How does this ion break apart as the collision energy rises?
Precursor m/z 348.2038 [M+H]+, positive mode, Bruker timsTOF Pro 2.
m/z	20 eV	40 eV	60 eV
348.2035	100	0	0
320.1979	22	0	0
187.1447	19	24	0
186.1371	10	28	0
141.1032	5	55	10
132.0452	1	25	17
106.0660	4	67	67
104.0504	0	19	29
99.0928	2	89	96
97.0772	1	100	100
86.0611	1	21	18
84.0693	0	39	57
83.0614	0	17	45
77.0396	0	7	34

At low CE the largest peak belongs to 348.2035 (C17H26N5O3+); by high CE, 97.0772 (C5H9N2+) is largest.
FRAGMENTS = 187.1447 C9H19N2O2+; 141.1032 C7H13N2O+; 99.0928 C5H11N2+; 97.0772 C5H9N2+; 86.0611 C4H8NO+; 84.0693 C4H8N2+; 83.0614 C4H7N2+; 77.0396 C6H5+
FORMULA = C17H25N5O3
SMILES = CCOCC(O)CN1CCN(C(=O)Cn2nnc3ccccc32)CC1
